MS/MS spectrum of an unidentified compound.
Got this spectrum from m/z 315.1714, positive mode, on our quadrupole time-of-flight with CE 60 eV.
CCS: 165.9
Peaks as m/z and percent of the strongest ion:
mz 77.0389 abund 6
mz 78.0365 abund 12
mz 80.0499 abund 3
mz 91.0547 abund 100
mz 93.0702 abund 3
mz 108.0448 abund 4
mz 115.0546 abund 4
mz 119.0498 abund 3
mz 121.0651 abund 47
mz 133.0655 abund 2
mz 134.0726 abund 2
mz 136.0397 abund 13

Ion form [M+H]+; neutral M computed as 315.1714 - 1.0073 = 314.1641.
Note: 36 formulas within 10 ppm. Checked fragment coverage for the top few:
C15H23FN2O4 -0.2 ppm, 92%
C18H22N2O3 +3.4 ppm, 94%
C12H23N6O2P +6.7 ppm, 94%
C11H19FN8O2 +8.4 ppm, 94%
Result: C18H22N2O3 (+3.4 ppm, RDBE 9). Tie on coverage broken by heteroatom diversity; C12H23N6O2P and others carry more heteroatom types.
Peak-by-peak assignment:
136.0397 C7H6NO2+, loss of C11H17NO
121.0651 C8H9O+, loss of C10H14N2O2
119.0498 C8H7O+, loss of C10H16N2O2
115.0546 C9H7+, loss of C9H16N2O3
108.0448 C6H6NO+, loss of C12H17NO2
91.0547 C7H7+, loss of C11H16N2O3; benzyl/tropylium
77.0389 C6H5+, loss of C12H18N2O3; phenyl
Note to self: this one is COc1ccccc1CC(C)N(C)C(=O)c1cccnc1OC, C18H22N2O3.
